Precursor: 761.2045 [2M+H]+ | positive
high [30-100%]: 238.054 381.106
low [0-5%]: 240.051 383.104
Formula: C16H20N4O3S2
Instrument: Bruker timsTOF Pro 2
Collision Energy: 40 eV
Ccs: 272.2
